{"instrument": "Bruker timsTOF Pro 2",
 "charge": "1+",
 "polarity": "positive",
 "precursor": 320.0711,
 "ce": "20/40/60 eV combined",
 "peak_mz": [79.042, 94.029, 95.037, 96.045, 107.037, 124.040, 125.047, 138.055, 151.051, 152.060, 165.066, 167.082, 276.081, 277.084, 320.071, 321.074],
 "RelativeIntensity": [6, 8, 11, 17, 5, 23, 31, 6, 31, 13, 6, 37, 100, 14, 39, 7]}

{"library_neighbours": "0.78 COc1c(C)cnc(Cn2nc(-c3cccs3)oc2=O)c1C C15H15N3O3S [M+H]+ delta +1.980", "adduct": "[M+H]+", "neutral_mass": "319.0627", "formula": "C14H13N3O4S", "precursor_ion": "C14H14N3O4S+", "smiles": "COc1ccnc(Cn2nc(-c3cccs3)oc2=O)c1OC", "name": "3-[(3,4-dimethoxypyridin-2-yl)methyl]-5-(thiophen-2-yl)-2,3-dihydro-1,3,4-oxadiazol-2-one"}
